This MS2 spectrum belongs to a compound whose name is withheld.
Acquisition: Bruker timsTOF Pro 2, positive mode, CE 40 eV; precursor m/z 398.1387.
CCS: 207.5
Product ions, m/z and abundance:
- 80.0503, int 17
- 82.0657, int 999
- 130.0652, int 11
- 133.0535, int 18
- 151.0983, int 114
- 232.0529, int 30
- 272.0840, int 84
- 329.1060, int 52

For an [M+H]+ ion, the uncharged species has mass 398.1387 - 1.0073 = 397.1314 Da.
Neutral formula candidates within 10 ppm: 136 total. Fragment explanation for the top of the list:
C25H19NO4 0.0 ppm, 100%
C15H17F2N7O4 +1.0 ppm, 100%
C17H23N3O6S +1.7 ppm, 100%
C18H19N7O2S -1.7 ppm, 100%
C20H20ClN5O2 +2.2 ppm, 100%
Same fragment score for C20H20ClN5O2 and C25H19NO4; reported formula C20H20ClN5O2 (error +2.2 ppm, RDBE 13).
Sub-formulas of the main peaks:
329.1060 C18H18ClN2O2+, loss of C2H3N3
232.0529 C13H11ClNO+, loss of C7H10N4O
151.0983 C7H11N4+, loss of C13H10ClNO2
82.0657 C5H8N+, loss of C15H13ClN4O2
These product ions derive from O=C(CN1CCC(n2cncn2)C1)Nc1ccc(Oc2cccc(Cl)c2)cc1, molecular formula C20H20ClN5O2.
